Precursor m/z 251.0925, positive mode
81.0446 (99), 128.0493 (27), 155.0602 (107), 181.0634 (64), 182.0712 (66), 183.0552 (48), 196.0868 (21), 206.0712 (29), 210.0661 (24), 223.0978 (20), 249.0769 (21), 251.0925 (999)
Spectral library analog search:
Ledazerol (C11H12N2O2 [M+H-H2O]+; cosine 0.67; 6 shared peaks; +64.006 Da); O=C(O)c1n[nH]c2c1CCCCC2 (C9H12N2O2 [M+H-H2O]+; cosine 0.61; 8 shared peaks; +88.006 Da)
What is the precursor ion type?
[M+H]+
Top-ranked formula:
C14H10N4O
Peak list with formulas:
182.0712 C11H8N3+; 181.0634 C11H7N3+
Chemical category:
Bipyridines and oligopyridines
Name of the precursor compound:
Olprinone
Structure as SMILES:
c1c(-c2ccc3nccn3c2)c(C)[nH]c(=O)c1C#N
Instrument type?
Orbitrap ID-X
Collision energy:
NCE 20/60 merged
